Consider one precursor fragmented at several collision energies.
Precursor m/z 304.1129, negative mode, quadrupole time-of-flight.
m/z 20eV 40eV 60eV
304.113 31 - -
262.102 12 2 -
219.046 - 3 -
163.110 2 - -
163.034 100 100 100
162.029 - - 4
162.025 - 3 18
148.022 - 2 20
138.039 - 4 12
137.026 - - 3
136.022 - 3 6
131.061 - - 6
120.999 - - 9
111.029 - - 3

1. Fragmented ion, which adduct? [M-H]-
2. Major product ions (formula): 262.102 C13H16N3OS-; 163.034 C8H7N2S-; 162.025 C8H6N2S-; 148.022 C8H6NS-
3. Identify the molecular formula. C15H19N3O2S
4. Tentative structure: c12cccc(C)c1nc(NC(=O)C(NC(C)=O)C(C)C)s2
